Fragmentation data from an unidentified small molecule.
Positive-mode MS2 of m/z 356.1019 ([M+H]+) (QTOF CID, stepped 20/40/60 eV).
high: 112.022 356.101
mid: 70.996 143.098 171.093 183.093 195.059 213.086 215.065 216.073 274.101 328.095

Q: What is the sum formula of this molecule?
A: C14H18FN5OS2
Q: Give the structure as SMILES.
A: Cc1nc(CN2CC(F)CC2CN(C)C(=O)c2cnns2)cs1
